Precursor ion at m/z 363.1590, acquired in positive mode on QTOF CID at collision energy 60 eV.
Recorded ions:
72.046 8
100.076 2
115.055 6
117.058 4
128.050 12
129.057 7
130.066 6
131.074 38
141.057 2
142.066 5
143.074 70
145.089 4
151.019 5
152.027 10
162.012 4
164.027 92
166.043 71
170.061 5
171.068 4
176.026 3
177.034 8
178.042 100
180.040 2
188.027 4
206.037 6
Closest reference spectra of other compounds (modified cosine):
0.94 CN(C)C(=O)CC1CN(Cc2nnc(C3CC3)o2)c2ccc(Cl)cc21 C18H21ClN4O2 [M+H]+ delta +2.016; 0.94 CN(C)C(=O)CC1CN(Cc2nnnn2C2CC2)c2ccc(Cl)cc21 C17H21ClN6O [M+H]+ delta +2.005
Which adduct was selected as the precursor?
[M+H]+
Candidate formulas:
C18H23ClN4O2 (+2.1 ppm), C13H29ClFN2O4P (-5.6 ppm), C20H26O4S (-9.5 ppm); 87 CHNOPSFCl formulas within 10 ppm
Molecular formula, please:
C18H23ClN4O2
MS2 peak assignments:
178.042 C10H9ClN+; 166.043 C9H9ClN+; 164.027 C9H7ClN+; 152.027 C8H7ClN+; 143.074 C10H9N+; 131.074 C9H9N+; 128.050 C9H6N+; 72.046 C3H6NO+
Candidate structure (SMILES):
CC(C)c1nnc(CN2CC(CC(=O)N(C)C)c3cc(Cl)ccc32)o1
Identify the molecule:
2-(5-chloro-1-{[5-(propan-2-yl)-1,3,4-oxadiazol-2-yl]methyl}-2,3-dihydro-1H-indol-3-yl)-N,N-dimethylacetamide
